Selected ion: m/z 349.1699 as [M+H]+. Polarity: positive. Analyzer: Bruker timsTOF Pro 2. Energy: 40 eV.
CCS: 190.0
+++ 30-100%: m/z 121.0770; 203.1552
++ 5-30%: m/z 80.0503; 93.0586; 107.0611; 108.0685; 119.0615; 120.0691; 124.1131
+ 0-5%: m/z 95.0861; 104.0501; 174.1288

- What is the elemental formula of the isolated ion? C17H25N4O2S+
- Interpret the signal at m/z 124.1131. C8H14N+
- Assigned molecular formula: C17H24N4O2S
- Rings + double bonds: 8
- Can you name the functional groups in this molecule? sulfonamide; pyridine; pyrazole
- Assigned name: N-(cyclohexylmethyl)-1-methyl-N-[(pyridin-4-yl)methyl]-1H-pyrazole-4-sulfonamide
- Structure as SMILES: Cn1cc(S(=O)(=O)N(Cc2ccncc2)CC2CCCCC2)cn1
